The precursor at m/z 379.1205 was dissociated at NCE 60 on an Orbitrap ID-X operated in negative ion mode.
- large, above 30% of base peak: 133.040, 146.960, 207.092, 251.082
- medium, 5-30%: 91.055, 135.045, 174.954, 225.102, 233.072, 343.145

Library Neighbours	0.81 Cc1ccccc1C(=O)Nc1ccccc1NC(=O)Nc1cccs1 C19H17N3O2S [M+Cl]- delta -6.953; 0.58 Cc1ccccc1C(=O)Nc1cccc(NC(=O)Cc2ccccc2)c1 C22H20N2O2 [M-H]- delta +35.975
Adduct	[M+Cl]-
Formula	C22H20N2O2
Fragments	251.082 C15H11N2O2-; 207.092 C14H11N2-; 133.040 C7H5N2O-
Smiles	Cc1ccccc1C(=O)Nc1ccccc1NC(=O)c1ccccc1C
